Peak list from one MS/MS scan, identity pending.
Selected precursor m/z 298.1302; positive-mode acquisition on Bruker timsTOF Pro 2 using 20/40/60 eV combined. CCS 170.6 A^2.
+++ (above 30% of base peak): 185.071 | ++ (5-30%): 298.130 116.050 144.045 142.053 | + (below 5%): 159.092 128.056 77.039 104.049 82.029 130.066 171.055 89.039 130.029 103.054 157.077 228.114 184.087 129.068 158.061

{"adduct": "[M+H]+", "neutral_mass": "297.1226", "precursor_ion": "C15H16N5O2+", "formula": "C15H15N5O2", "groups": "amide; benzene ring; pyrazole", "smiles": "CC(NC(=O)c1cn(C)nc1-c1ccccc1)c1ncon1"}
